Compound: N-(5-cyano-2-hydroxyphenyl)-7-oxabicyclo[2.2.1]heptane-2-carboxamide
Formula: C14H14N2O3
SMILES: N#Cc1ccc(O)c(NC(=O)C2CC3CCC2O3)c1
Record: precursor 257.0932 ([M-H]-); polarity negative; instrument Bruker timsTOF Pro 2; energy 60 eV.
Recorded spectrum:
  (88.0193,4%)
  (105.0224,9%)
  (106.0300,5%)
  (115.0305,4%)
  (116.0146,12%)
  (132.0336,97%)
  (133.0412,100%)
  (159.0200,6%)
